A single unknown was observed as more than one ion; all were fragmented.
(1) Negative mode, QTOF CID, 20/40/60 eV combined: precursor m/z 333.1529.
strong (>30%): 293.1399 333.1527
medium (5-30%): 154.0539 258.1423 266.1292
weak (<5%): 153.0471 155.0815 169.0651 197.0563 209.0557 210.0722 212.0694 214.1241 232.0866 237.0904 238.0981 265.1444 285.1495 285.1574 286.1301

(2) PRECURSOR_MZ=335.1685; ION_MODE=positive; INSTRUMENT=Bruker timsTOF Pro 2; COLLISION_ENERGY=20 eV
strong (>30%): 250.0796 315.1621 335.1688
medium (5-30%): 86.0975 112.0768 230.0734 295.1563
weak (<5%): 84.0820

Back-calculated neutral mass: 334.1602 from 333.1529 as [M-H]-; 334.1612 from 335.1685 as [M+H]+.
1. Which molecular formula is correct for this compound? C17H20F2N4O
2. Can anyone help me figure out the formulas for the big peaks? from the [M-H]- precursor, 293.1399 C17H17N4O-; 266.1292 C16H16N3O-; 265.1444 C16H17N4-; 238.0981 C14H12N3O-; 154.0539 C10H6N2-
3. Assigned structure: Cc1ccccc1-n1ncc(NC(=O)N2CCCCC2)c1C(F)F
